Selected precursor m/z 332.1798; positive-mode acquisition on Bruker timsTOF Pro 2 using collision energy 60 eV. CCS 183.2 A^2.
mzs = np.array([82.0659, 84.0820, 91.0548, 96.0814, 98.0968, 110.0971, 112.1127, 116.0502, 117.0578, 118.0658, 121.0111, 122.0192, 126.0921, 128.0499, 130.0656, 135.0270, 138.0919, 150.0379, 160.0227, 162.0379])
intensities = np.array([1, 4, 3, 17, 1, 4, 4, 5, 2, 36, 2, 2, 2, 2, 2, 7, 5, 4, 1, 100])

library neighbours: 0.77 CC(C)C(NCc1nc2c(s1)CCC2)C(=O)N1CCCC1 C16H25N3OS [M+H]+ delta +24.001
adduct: [M+H]+
formula: C18H25N3OS
precursor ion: C18H26N3OS+
fragments: 162.0379 C9H8NS+, 118.0658 C8H8N+, 96.0814 C6H10N+
smiles: CCNC(=O)CC1CCCCN1Cc1nc2cc(C)ccc2s1
name: N-ethyl-2-{1-[(5-methyl-1,3-benzothiazol-2-yl)methyl]piperidin-2-yl}acetamide
